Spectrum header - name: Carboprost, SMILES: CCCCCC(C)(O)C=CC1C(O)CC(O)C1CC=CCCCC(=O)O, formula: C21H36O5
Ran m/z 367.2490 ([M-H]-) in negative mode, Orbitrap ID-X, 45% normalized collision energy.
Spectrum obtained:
41.003 356
59.014 522
83.050 516
111.081 537
165.128 692
171.102 999
181.123 435
261.222 362
